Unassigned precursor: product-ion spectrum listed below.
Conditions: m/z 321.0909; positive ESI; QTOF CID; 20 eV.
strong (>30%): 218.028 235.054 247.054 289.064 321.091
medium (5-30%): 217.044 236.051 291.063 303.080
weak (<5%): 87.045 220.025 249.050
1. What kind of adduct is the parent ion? [M+H]+
2. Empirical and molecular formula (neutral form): C15H16N2O4S
3. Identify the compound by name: methyl 3-{[2-(2-methoxyphenyl)-1,3-thiazol-4-yl]formamido}propanoate
4. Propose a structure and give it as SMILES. COC(=O)CCNC(=O)c1csc(-c2ccccc2OC)n1
